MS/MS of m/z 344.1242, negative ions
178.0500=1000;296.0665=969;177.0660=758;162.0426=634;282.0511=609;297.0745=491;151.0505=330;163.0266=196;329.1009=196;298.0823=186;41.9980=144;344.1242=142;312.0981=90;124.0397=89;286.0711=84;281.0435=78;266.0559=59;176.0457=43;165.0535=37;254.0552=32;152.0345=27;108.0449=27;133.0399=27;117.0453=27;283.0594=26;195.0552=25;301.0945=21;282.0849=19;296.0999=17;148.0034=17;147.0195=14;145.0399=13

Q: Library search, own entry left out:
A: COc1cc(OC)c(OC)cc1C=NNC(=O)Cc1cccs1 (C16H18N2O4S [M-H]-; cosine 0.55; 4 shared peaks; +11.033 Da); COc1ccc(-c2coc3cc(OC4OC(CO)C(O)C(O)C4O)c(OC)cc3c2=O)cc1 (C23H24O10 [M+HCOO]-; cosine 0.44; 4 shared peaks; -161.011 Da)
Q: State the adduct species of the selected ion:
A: [M-H]-
Q: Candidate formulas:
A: C12H19F4N3O4 (+0.9 ppm), C17H19N3O5 (-2.9 ppm), C17H25ClFNOS (-4.2 ppm), C10H19N9O3S (-4.9 ppm); 31 CHNOPSFCl formulas within 5 ppm
Q: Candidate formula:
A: C17H19N3O5
Q: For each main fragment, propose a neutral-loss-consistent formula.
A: 329.1009 C16H15N3O5-; 298.0823 C15H12N3O4-; 296.0665 C15H10N3O4-; 178.0500 C9H8NO3-; 177.0660 C9H9N2O2-; 162.0426 C8H6N2O2-; 151.0505 C7H7N2O2-; 41.9980 CNO-
Q: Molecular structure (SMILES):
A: COc1cc(OC)c(OC)cc1C=NNC(=O)c1ccc(=O)n(C)c1
Q: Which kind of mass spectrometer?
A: Orbitrap ID-X
Q: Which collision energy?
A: NCE 30%
